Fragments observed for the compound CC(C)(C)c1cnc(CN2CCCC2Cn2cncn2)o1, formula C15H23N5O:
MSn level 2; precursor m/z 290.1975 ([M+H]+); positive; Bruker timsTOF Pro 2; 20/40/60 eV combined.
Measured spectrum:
Dominant [30-100%]	96.0814 221.1654
Intermediate [5-30%]	94.0660 138.0921 165.1143 290.1979
Minor [0-5%]	79.0547 80.0499 81.0576 84.0810
